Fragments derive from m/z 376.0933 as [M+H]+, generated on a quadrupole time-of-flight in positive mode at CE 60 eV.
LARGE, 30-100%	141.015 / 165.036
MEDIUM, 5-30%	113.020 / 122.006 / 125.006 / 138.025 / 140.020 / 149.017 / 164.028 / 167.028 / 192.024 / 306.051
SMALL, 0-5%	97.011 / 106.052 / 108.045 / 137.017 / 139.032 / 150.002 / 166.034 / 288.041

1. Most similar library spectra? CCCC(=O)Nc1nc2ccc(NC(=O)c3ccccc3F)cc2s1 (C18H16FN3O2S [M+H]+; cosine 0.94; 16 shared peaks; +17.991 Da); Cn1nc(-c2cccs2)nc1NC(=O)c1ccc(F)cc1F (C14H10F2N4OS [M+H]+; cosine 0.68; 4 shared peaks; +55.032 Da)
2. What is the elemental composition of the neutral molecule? C18H15F2N3O2S
3. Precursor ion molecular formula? C18H16F2N3O2S+
4. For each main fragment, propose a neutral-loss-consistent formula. 306.051 C14H10F2N3OS+; 141.015 C7H3F2O+; 113.020 C6H3F2+
5. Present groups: amide, benzene ring, thiazole, aryl fluoride
6. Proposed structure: CCCC(=O)Nc1nc2ccc(NC(=O)c3c(F)cccc3F)cc2s1
